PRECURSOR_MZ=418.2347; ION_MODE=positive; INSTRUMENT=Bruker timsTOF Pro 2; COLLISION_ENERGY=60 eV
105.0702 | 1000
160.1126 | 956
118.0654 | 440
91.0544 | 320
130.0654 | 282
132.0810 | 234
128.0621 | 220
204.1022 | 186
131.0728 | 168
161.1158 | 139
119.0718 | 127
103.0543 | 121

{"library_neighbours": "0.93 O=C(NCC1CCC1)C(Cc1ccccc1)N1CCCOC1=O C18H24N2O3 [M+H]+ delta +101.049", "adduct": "[M+H]+", "neutral_mass": "417.2264", "formula": "C22H31N3O5", "fragments": "204.1022 C12H14NO2+; 160.1126 C11H14N+; 132.0810 C9H10N+; 130.0654 C9H8N+; 128.0621 C10H8+; 118.0654 C8H8N+; 105.0702 C8H9+; 91.0544 C7H7+", "diagnostic_ions": "91.0544 = benzyl/tropylium", "smiles": "COC(=O)CC(C)N1CCN(C(=O)C(Cc2ccccc2)N2CCCOC2=O)CC1"}
